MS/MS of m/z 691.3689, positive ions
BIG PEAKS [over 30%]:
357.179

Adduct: [2M+Na]+
Formula: C18H26N2O4
Fragments: 357.179 C18H26N2NaO4+
Instrument: Bruker timsTOF Pro 2
Collision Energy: 20/40/60 eV combined
Ccs: 260.3
